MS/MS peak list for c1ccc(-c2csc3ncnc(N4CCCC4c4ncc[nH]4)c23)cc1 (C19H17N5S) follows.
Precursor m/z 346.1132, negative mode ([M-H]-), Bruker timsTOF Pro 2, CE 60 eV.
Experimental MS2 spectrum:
INTENSE: 107.0617. MODERATE: 226.0448 / 184.0192 / 106.0521 / 119.0609.
Ion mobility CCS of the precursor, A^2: 179.7
